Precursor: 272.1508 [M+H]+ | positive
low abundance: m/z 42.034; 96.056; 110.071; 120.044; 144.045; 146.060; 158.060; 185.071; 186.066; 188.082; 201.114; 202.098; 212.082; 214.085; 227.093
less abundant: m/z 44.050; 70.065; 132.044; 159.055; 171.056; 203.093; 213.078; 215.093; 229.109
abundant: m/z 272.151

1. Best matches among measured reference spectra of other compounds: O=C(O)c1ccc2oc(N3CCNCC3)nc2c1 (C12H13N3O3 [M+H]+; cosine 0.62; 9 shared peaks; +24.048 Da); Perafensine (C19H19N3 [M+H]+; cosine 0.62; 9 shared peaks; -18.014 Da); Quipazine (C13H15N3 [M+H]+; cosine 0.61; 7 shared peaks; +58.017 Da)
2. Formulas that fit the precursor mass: C6H19ClFN9 (-0.3 ppm), C14H17N5O (+0.8 ppm), C10H22FNO6 (+1.5 ppm), C14H25NS2 (+2.5 ppm), C11H18FN5O2 (-3.4 ppm)
3. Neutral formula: C14H17N5O
4. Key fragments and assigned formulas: 229.109 C12H13N4O+; 215.093 C11H11N4O+; 213.078 C11H9N4O+; 212.082 C12H10N3O+; 203.093 C10H11N4O+; 171.056 C10H7N2O+; 70.065 C4H8N+; 44.050 C2H6N+
5. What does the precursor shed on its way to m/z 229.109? C2H5N
6. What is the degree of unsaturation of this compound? 9
7. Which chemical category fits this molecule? Pyridazines and derivatives
8. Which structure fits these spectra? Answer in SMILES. Nc1nnc(-c2ccccc2O)cc1N1CCNCC1
9. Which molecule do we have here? SMARCA-BD ligand 1 for Protac
10. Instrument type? Orbitrap ID-X
11. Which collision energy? NCE 20/60 merged
